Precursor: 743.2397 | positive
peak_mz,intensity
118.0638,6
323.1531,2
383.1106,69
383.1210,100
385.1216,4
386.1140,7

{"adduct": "[2M+Na]+", "neutral_mass": "360.1256", "formula": "C17H20N4O3S", "precursor_ion": "C34H40N8NaO6S2+", "rdbe": "10", "smiles": "COC(=O)c1sc(NC(=O)c2cc(C3CC3)[nH]n2)nc1C1CCCC1", "instrument": "Bruker timsTOF Pro 2", "collision_energy": "60 eV", "ccs": "288.1"}
